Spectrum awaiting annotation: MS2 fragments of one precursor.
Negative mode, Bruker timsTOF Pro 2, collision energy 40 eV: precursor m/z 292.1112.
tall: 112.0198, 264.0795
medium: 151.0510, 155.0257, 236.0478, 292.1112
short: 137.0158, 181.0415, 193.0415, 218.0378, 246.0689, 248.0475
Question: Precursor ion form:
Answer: [M-H]-
Question: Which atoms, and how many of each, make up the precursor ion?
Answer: C14H15FN3O3-
Question: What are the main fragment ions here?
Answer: 264.0795 C12H11FN3O3-; 236.0478 C10H7FN3O3-; 155.0257 C6H4FN2O2-
Question: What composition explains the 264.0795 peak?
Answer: C12H11FN3O3-
Question: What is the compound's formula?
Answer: C14H16FN3O3
Question: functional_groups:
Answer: amide; lactam; phenol; pyridine; aryl fluoride
Question: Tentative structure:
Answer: O=C1CCC(NC(=O)c2cc(F)cnc2O)C2(CCC2)N1
